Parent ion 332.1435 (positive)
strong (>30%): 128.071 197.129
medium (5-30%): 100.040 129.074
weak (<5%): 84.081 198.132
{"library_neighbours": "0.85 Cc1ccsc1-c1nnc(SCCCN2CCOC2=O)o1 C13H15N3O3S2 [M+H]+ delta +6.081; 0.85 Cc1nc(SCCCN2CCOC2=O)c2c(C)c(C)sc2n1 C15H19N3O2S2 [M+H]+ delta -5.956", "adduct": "[M+H]+", "candidate_formulas": "C17H21N3O2S (+2.3 ppm), C14H19F6NO (-2.6 ppm), C15H26NO3PS (-2.7 ppm), C16H26ClNO2S (-3.2 ppm); 55 CHNOPSFCl formulas within 10 ppm", "formula": "C17H21N3O2S", "fragments": "197.129 C10H17N2O2+; 128.071 C6H10NO2+; 100.040 C4H6NO2+; 84.081 C5H10N+", "smiles": "O=C1OCCN1CCCN1CCCC1c1nc2ccccc2s1", "instrument": "Bruker timsTOF Pro 2", "collision_energy": "40 eV", "ccs": "173.7"}
